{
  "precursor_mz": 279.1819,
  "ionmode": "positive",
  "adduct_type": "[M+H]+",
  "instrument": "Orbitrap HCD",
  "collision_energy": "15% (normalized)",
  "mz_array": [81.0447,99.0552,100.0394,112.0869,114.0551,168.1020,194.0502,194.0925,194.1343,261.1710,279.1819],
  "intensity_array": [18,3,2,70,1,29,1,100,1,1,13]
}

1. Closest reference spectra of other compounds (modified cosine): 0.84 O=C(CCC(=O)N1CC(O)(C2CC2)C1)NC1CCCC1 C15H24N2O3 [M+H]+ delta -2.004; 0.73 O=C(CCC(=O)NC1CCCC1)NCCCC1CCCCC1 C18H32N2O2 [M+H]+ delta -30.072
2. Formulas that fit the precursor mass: C14H22N4O2 (+1.2 ppm), C11H23FN4O3 (-2.9 ppm), C14H30OS2 (+2.9 ppm), C9H23ClN8 (+4.3 ppm), C12H27N2O3P (-4.7 ppm)
3. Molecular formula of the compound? C14H22N4O2
4. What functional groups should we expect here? amide, pyrazole
5. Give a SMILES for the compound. CN(Cc1ccn[nH]1)C(=O)CCC(=O)NC1CCCC1
